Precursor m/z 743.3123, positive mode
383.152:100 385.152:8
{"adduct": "[2M+Na]+", "formula": "C18H24N4O2S", "instrument": "Bruker timsTOF Pro 2", "collision_energy": "20 eV", "ccs": "290.0"}
